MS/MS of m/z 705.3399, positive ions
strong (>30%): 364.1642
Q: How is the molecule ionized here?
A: [2M+Na]+
Q: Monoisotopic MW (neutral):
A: 341.1739
Q: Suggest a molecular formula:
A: C19H23N3O3
Q: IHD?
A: 10
Q: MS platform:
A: Bruker timsTOF Pro 2
Q: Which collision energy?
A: 20 eV
Q: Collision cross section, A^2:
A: 256.5
